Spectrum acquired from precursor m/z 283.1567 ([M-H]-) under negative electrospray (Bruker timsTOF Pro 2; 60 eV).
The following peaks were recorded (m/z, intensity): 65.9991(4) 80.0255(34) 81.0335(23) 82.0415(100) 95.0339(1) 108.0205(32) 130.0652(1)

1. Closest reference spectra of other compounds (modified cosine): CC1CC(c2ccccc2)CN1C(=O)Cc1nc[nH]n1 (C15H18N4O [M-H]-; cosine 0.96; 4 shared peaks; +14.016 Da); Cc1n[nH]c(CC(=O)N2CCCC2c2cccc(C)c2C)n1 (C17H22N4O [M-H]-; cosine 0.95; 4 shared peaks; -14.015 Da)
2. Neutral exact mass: 284.1637
3. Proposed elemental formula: C16H20N4O
4. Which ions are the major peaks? 108.0205 C4H2N3O-; 82.0415 C3H4N3-; 81.0335 C5H5O-; 80.0255 C3H2N3-
5. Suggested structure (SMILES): Cc1ccc(C2CC(C)N(C(=O)Cc3nc[nH]n3)C2)cc1
